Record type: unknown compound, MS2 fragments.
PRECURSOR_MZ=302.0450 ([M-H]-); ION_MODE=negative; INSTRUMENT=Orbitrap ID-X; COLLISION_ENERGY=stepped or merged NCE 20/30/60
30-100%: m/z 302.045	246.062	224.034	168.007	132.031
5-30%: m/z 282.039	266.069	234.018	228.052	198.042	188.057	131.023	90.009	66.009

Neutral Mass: 303.0534
Precursor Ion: C10H10ClFN5O3-
Fragments: 224.034 C8H7ClN5O-; 168.007 C5H3ClN5-; 132.031 C5H2N5-
Formula: C10H11ClFN5O3
Rdbe: 7
Class: Nucleosides, nucleotides, and analogues > Purine nucleosides > Purine 2-deoxyribonucleosides
Groups: alcohol; aniline nitrogen; imidazole; pyrimidine; aryl chloride
Name: Clofarabine
Smiles: Nc1nc(Cl)nc2c1ncn2C1OC(CO)C(O)C1F
